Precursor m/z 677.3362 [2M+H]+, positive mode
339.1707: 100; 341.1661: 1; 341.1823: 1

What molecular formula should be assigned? C20H22N2O3
Key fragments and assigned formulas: 339.1707 C20H23N2O3+
Degrees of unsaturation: 11
Instrument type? Bruker timsTOF Pro 2
Which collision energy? 20 eV
CCS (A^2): 274.1
